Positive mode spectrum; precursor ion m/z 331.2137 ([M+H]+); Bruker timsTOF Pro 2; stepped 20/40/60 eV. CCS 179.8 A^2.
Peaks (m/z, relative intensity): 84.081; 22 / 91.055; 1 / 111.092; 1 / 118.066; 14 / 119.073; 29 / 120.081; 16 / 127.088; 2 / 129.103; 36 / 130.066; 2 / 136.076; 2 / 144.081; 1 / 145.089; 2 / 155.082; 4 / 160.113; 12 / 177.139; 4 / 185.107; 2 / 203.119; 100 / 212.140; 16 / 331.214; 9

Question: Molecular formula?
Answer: C18H26N4O2
Question: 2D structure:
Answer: CC(CNC(=O)NC1CCCCNC1=O)N1CCc2ccccc21
